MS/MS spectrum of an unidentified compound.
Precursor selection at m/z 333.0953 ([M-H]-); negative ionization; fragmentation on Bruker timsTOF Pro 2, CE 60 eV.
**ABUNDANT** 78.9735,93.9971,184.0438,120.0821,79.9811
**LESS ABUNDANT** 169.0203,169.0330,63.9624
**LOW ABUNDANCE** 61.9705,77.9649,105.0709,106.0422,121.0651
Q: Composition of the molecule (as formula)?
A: C13H22N2O4S2
Q: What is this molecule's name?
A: N-[1-(4-ethylbenzenesulfonamido)-2-methylpropan-2-yl]methanesulfonamide
Q: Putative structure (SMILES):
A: CCc1ccc(S(=O)(=O)NCC(C)(C)NS(C)(=O)=O)cc1
